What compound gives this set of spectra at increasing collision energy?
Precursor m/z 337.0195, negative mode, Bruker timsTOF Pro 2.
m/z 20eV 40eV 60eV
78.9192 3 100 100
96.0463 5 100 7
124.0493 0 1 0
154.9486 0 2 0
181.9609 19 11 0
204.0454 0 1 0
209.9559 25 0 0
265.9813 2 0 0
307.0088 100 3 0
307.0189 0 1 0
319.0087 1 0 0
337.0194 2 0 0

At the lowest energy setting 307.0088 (C13H12BrN2O2-) is the base peak; at the highest, 78.9192 (Br-) is.
1. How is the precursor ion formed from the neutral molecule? [M-H]-
2. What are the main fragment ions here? 307.0088 C13H12BrN2O2-; 209.9559 C8H5BrNO-; 181.9609 C7H5BrN-; 96.0463 C5H6NO-; 78.9192 Br-
3. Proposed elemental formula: C14H15BrN2O3
4. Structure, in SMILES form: Cc1nc(C)c(C(=O)NC(CO)c2ccc(Br)cc2)o1
